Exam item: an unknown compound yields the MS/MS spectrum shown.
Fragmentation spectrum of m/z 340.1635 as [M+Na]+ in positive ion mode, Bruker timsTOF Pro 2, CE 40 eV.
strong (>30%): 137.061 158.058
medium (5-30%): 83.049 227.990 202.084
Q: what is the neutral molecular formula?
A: C17H23N3O3
Q: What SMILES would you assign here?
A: CCc1cc(C)c(C(=O)NC(C)c2nc(C3CCCC3)no2)o1
Q: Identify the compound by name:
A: N-[1-(3-cyclopentyl-1,2,4-oxadiazol-5-yl)ethyl]-5-ethyl-3-methylfuran-2-carboxamide
